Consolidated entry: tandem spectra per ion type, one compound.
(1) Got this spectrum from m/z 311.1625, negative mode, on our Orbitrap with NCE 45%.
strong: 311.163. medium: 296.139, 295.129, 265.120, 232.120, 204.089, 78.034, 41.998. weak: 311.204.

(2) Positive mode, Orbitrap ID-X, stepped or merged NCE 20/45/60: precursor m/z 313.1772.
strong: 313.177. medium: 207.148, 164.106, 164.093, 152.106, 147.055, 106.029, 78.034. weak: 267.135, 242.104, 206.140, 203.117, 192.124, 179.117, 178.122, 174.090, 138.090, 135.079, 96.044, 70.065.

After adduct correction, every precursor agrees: 312.1698 from 311.1625 as [M-H]-, 312.1699 from 313.1772 as [M+H]+.
Determine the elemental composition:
C16H20N6O
MS2 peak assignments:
from the [M-H]- precursor, 296.139 C15H16N6O-; 265.120 C14H13N6-; 232.120 C11H14N5O-; 204.089 C9H10N5O-; 78.034 C5H4N-
Top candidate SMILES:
CN(C)c1nc(N2CCCC2)ncc1NC(=O)c1cccnc1
